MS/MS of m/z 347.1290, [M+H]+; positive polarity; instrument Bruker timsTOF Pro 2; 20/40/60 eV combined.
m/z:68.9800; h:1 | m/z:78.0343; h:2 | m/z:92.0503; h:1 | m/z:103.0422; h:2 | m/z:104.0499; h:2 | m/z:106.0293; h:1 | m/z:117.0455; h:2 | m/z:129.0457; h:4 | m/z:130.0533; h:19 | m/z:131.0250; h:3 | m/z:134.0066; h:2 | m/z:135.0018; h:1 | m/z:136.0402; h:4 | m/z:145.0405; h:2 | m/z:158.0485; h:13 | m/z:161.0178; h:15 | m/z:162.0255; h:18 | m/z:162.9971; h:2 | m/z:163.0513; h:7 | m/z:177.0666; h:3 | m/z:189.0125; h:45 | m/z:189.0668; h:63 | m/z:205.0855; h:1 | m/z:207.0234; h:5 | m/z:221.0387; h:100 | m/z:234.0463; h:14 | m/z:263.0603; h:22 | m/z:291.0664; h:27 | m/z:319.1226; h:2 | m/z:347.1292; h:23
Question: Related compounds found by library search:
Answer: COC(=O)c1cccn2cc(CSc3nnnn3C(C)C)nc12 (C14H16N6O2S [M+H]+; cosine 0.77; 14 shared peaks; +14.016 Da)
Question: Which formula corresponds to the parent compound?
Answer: C15H18N6O2S
Question: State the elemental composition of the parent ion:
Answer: C15H19N6O2S+
Question: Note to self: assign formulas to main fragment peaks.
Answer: 291.0664 C11H11N6O2S+; 221.0387 C10H9N2O2S+; 189.0668 C10H9N2O2+; 189.0125 C9H5N2OS+; 163.0513 C8H7N2O2+; 162.0255 C8H6N2S+; 161.0178 C8H5N2S+; 130.0533 C8H6N2+
Question: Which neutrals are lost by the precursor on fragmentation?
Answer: C4H8 (butene) to 291.0664
Question: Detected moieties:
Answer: ester, methoxy, thioether, pyridine, imidazole
Question: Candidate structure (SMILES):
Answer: COC(=O)c1cccn2cc(CSc3nnnn3C(C)(C)C)nc12
